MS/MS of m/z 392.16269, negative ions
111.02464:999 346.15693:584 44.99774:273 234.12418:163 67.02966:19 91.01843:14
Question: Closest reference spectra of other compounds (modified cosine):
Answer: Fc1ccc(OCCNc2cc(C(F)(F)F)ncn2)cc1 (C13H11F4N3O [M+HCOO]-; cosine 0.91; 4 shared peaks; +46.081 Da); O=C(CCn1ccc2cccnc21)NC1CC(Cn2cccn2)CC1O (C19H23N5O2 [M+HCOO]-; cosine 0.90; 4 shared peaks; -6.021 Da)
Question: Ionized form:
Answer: [M+HCOO]-
Question: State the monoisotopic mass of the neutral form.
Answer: 347.1645
Question: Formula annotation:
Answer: C18H22FN3O3
Question: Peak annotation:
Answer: 346.15693 C18H21FN3O3-, 234.12418 C12H16N3O2-, 111.02464 C6H4FO-
Question: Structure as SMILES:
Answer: O=C(CCOc1ccccc1F)NC1CC(Cn2ccnc2)CC1O
Question: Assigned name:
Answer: rac-3-(2-fluorophenoxy)-N-[(1R,2R)-2-hydroxy-4-[(1H-imidazol-1-yl)methyl]cyclopentyl]propanamide
Question: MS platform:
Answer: Orbitrap ID-X
Question: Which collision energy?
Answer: merged NCE 15/20/60
